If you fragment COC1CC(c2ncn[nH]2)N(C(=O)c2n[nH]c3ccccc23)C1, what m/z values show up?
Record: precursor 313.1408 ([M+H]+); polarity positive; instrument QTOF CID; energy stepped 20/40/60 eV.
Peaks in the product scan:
mz = [90.034,117.045,120.056,137.083,145.040,169.109,218.093,313.141];
intensity = [15,10,10,9,100,24,19,33];
ion = ["","C7H5N2+","C6H6N3+","C6H9N4+","C8H5N2O+","C7H13N4O+","C11H12N3O2+","C15H17N6O2+"]
CCS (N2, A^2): 171.7
